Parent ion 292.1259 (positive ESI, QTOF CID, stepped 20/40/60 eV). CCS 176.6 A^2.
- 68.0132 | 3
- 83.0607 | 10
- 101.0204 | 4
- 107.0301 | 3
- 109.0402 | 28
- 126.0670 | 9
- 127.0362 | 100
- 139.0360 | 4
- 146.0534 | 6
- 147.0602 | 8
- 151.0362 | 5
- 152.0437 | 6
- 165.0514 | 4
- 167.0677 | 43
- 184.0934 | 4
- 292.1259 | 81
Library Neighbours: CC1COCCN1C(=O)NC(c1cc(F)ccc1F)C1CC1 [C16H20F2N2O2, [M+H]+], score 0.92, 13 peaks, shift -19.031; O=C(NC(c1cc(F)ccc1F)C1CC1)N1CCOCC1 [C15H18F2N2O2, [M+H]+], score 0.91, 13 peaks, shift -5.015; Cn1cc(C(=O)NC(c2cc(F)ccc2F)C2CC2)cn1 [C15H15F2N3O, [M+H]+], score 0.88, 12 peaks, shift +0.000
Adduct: [M+H]+
Neutral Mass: 291.1183
Formula: C15H15F2N3O
Precursor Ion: C15H16F2N3O+
Rdbe: 9
Smiles: Cc1[nH]ncc1C(=O)NC(c1cc(F)ccc1F)C1CC1
